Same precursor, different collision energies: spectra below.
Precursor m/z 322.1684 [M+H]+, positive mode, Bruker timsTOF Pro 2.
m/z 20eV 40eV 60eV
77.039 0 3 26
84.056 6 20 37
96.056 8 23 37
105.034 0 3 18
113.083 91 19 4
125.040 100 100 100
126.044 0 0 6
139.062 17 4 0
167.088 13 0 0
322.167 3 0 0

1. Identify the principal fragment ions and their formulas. 167.088 C10H12FO+; 139.062 C5H7N4O+; 125.040 C7H6FO+; 113.083 C4H9N4+; 96.056 C4H6N3+; 84.056 C3H6N3+; 77.039 C6H5+
2. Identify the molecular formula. C15H20FN5O2
3. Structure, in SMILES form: CC(C)Oc1ccc(CNC(=O)NCc2ncnn2C)cc1F
